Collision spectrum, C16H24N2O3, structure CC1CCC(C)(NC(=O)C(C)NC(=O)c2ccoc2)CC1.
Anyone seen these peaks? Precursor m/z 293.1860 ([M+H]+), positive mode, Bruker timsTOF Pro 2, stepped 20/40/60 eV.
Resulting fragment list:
**>30%** 95.014 / 166.051 / 138.056
**5-30%** 111.118
**<5%** 183.077 / 128.144
Collision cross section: 173.3
